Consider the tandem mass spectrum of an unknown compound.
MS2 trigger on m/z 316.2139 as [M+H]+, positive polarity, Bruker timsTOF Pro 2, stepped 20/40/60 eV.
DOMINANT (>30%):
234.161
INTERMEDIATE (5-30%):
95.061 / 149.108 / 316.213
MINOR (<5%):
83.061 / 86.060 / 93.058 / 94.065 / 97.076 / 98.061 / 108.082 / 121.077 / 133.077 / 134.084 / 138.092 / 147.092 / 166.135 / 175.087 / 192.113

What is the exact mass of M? 315.2059
Assign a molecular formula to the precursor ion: C17H26N5O+
Q: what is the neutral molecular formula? C17H25N5O
Give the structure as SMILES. Cc1cc(C2CCCN(C(=O)CCCn3ccnc3C)C2)n[nH]1
